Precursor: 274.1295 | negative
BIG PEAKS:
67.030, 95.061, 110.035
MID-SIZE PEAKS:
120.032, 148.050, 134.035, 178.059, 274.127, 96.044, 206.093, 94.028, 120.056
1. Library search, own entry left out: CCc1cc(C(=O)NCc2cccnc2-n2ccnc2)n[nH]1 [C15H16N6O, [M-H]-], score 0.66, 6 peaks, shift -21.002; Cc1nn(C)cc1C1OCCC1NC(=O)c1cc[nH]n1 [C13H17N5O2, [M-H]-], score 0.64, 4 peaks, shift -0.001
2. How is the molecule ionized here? [M-H]-
3. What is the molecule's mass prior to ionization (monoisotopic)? 275.1382
4. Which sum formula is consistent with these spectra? C13H17N5O2
5. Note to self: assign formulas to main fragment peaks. 110.035 C4H4N3O-; 95.061 C5H7N2-; 67.030 C3H3N2-
6. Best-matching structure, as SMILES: CCn1cc(C2OCCC2NC(=O)c2cc[nH]n2)cn1
7. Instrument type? Bruker timsTOF Pro 2
8. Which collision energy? 40 eV
9. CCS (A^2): 166.3
